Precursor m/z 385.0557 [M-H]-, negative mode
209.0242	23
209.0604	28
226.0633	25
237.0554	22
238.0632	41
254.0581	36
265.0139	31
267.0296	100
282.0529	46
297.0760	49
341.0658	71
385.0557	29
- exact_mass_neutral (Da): 386.0638
- Molecular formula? C19H14O9
- Pathway/superclass/class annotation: Polyketides > Aromatic polyketides > Depsidones
- Proposed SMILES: COc1cc(C)c2c(c1C=O)Oc1c(c(C)c(O)c3c1C(O)OC3=O)OC2=O
- Compound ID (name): Stictic acid
- Has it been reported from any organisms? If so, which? Lobaria pulmonaria, Stereocaulon alpinum, Ramalina siliquosa, Lobaria scrobiculata, among others
- Instrument: Orbitrap ID-X, MSn scans merged into one pseudo-MS2
- CE: stepped or merged NCE 20/30/40/60
